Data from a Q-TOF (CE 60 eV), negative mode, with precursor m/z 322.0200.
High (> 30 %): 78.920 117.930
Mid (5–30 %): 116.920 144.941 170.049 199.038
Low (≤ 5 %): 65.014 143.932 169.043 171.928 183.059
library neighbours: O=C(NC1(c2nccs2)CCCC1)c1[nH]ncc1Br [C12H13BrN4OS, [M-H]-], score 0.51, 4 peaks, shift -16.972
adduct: [M-H]-
neutral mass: 323.0269
formula: C13H14BrN3O2
precursor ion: C13H13BrN3O2-
fragments: 144.941 C3H2BrN2-, 78.920 Br-
diagnostic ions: 78.920 = bromide
rdbe: 8
smiles: n1cc(Br)c(C(=O)Nc2ccc(OCC)c(C)c2)[nH]1
name: 4-bromo-N-(4-ethoxy-3-methylphenyl)-1H-pyrazole-5-carboxamide
